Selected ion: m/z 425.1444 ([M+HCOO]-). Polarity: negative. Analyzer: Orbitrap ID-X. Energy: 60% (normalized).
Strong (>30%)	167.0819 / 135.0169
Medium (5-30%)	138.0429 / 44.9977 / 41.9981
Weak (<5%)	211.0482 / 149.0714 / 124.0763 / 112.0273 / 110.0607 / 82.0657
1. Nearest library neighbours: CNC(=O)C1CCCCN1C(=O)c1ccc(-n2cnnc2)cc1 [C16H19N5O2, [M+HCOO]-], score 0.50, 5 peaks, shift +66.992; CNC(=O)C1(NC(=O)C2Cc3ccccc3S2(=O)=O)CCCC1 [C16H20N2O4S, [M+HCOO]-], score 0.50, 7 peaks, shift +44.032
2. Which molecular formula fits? C18H19F3N4O2
3. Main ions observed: 167.0819 C8H11N2O2-, 135.0169 C4H2F3N2-, 41.9981 CNO-
4. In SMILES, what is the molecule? CNC(=O)C1(NC(=O)c2cccc(-n3nccc3C(F)(F)F)c2)CCCC1
